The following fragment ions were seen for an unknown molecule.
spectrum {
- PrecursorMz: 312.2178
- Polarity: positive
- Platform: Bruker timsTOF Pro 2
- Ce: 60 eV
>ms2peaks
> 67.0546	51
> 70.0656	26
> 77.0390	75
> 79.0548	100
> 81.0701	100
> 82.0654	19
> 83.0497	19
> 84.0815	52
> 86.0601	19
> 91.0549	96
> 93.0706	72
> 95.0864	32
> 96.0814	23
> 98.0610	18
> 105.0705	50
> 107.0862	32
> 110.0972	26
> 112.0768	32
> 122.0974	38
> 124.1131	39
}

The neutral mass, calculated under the [M+H]+ assumption, is 312.2178 - 1.0073 = 311.2105 Da.
How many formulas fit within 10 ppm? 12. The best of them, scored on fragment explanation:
C18H25N5 -1.5 ppm, 92%
C17H29NO4 +2.8 ppm, 100%
C15H26FN5O -5.2 ppm, 100%
C17H30ClN3 -7.4 ppm, 90%
Fragment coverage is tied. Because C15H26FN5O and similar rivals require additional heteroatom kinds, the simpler C17H29NO4 is chosen (+2.8 ppm; RDBE 4).
Working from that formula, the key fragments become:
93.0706 C7H9+, loss of C10H21NO4
91.0549 C7H7+, loss of C10H23NO4
84.0815 C5H10N+, loss of C12H20O4; tetrahydropyridinium (piperidine type)
81.0701 C6H9+, loss of C11H21NO4
79.0548 C6H7+, loss of C11H23NO4
77.0390 C6H5+, loss of C11H25NO4
67.0546 C5H7+, loss of C12H23NO4
Fragment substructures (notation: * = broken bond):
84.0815 *C1CCCN(*)C1
The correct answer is 2-(4-hydroxyoxan-4-yl)-1-[3-(oxan-4-yl)piperidin-1-yl]ethan-1-one, C17H29NO4, SMILES O=C(CC1(O)CCOCC1)N1CCCC(C2CCOCC2)C1.
